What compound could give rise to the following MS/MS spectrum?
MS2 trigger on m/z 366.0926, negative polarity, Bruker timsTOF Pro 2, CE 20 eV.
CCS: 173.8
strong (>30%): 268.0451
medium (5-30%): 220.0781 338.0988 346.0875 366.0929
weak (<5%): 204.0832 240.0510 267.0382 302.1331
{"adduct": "[M-H]-", "formula": "C16H18FN3O4S", "smiles": "C1C=C(F)CN(C(=O)c2ccc(S(=O)(=O)N3CCNC(=O)C3)cc2)C1"}
